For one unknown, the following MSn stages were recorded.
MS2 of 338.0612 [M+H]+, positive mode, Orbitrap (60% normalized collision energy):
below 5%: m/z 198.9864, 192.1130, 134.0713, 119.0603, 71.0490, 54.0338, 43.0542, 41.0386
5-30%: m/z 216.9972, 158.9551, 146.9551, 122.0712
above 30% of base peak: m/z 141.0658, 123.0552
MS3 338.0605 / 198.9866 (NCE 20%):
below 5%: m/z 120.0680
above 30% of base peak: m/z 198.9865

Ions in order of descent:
C13H17BrN5O+, minus C6H9N3O gives C7H8BrN2+
formula	C13H16BrN5O
smiles	Cc1cc(C(=O)N2CC(Cn3cc(Br)cn3)C2)nn1C
